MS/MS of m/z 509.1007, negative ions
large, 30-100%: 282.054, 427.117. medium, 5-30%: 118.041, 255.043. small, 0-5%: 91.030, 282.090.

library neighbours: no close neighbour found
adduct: [M+HCOO]-
candidate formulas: C17H22F6N2O2S2 (-0.4 ppm), C22H18Cl2N8 (-1.4 ppm), C25H16ClF3N4 (+2.0 ppm), C27H17ClN4O2 (-3.2 ppm), C23H26FO3PS2 (-4.3 ppm); 203 CHNOPSFCl formulas within 5 ppm
formula: C22H18Cl2N8
fragments: 427.117 C22H16ClN8-; 118.041 C6H4N3-; 91.030 C5H3N2-
smiles: Cc1cnc(-c2cnc(NCCNc3ccc(C#N)cn3)nc2-c2ccc(Cl)cc2Cl)[nH]1
instrument: Orbitrap ID-X, MSn scans merged into one pseudo-MS2
collision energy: NCE 15/20/40/60 merged
